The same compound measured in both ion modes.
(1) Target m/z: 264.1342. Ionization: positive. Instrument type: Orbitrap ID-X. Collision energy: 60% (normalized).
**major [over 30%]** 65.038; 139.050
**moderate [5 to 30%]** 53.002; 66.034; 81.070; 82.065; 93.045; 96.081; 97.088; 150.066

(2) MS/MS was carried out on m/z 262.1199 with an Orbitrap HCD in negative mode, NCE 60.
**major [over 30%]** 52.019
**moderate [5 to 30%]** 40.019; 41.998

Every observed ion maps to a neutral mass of 263.1269 from 264.1342 as [M+H]+, 263.1272 from 262.1199 as [M-H]-.
{"formula": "C13H17N3O3", "fragments": "from the [M-H]- precursor, 52.019 C3H2N-, 41.998 CNO-, 40.019 C2H2N-", "smiles": "Cc1ccc(C(=O)N2CCCC(C)(C(=O)O)C2)nn1"}
